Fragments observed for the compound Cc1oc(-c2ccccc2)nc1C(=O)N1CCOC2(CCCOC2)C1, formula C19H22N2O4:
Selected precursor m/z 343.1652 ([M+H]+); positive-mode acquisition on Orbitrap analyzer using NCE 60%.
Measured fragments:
m, 5-30%	144.0440; 79.0539; 69.0695; 43.0176; 176.0705; 228.0579; 185.0708; 41.0384; 67.0538
s, >30%	97.0644; 116.0491; 204.0655
